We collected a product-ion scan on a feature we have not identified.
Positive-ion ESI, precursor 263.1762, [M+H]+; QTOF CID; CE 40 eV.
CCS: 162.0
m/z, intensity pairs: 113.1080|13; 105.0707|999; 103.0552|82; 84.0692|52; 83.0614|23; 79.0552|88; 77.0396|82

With [M+H]+ as the ion type, we get M = 263.1762 - 1.0073 = 262.1689.
The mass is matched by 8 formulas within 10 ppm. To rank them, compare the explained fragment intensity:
C12H23FN2O3 -1.3 ppm, 100%
C15H22N2O2 +3.0 ppm, 100%
C8H19FN8O +8.9 ppm, 100%
Result: C15H22N2O2 (+3.0 ppm, RDBE 6). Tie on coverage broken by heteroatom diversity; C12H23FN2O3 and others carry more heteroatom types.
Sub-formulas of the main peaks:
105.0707 C8H9+, loss of C7H14N2O2
103.0552 C8H7+, loss of C7H16N2O2
84.0692 C4H8N2+, loss of C11H15O2
79.0552 C6H7+, loss of C9H16N2O2
77.0396 C6H5+, loss of C9H18N2O2; phenyl
Putative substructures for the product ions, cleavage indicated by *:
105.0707 *Cc1ccccc1C
103.0552 *Cc1ccccc1C
84.0692 *N1CCN(*)CC1
79.0552 *c1ccccc1*
Everything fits Cc1ccccc1CN1CCN(C(C)C(=O)O)CC1, a C15H22N2O2 molecule.
